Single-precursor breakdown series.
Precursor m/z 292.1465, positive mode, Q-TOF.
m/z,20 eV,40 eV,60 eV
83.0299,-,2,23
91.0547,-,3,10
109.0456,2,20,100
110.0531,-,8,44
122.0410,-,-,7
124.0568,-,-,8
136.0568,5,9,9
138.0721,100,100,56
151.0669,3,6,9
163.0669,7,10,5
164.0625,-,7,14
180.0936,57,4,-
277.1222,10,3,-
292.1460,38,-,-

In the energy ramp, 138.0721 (C8H9FN+) starts as the base peak and 109.0456 (C7H6F+) ends as it.
ADDUCT	[M+H]+
FRAGMENTS	180.0936 C9H11FN3+, 164.0625 C8H7FN3+, 138.0721 C8H9FN+, 110.0531 C7H7F+, 109.0456 C7H6F+
FORMULA	C15H18FN3O2
SMILES	C1CC(c2nc(CNc3cc(C)cc(F)c3)no2)CCO1
